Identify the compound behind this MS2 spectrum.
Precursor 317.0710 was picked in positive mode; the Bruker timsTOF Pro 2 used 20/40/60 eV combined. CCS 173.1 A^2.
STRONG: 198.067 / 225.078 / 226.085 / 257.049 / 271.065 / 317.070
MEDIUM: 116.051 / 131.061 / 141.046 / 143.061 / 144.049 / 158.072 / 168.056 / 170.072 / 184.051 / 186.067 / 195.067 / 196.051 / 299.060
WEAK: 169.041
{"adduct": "[M+H]+", "formula": "C14H12N4O3S", "smiles": "O=C(O)CSCc1nc2c(cnn2-c2ccccc2)c(=O)[nH]1"}
